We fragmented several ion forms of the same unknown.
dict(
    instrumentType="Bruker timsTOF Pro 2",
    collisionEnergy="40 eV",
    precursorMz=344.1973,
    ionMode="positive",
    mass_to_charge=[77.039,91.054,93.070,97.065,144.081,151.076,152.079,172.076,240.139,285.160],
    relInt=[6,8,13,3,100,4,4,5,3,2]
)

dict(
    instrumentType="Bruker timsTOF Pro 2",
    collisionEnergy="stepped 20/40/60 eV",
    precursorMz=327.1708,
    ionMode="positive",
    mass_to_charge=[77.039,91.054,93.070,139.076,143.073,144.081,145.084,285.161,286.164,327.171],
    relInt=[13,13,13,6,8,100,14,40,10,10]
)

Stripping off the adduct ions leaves 343.1900 from 344.1973 as [M+H]+; 343.1901 from 327.1708 as [M+H-NH3]+.
- Based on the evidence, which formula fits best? C19H25N3O3
- Note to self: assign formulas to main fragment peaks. from the [M+H]+ precursor, 172.076 C11H10NO+, 144.081 C10H10N+, 93.070 C7H9+, 91.054 C7H7+, 77.039 C6H5+
- Give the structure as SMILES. Cc1cn(CC(=O)NC(CC(N)=O)C2CCOCC2)c2ccccc12
